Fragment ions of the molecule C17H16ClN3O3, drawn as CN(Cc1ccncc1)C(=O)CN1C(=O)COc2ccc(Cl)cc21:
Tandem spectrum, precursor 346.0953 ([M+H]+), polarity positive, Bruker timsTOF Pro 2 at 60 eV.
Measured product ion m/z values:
80.050 16
93.058 7
107.061 100
111.000 9
113.015 8
122.084 13
141.011 29
168.021 25
